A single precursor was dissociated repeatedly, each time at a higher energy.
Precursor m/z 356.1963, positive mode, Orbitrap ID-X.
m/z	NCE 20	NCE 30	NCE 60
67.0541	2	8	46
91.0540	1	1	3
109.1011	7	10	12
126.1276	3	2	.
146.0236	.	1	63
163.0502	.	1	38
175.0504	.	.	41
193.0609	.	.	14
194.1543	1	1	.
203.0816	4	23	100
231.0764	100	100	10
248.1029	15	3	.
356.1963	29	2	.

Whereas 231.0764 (C12H11N2O3+) is the most intense fragment under gentle conditions, 203.0816 (C11H11N2O2+) prevails under harsh ones.
Adduct: [M+H]+
Fragments: 248.1029 C12H14N3O3+; 231.0764 C12H11N2O3+; 203.0816 C11H11N2O2+; 175.0504 C9H7N2O2+; 163.0502 C8H7N2O2+; 146.0236 C8H4NO2+; 109.1011 C8H13+; 67.0541 C5H7+
Formula: C20H25N3O3
Smiles: O=C(CCCn1c(=O)[nH]c2ccccc2c1=O)NCCC1=CCCCC1
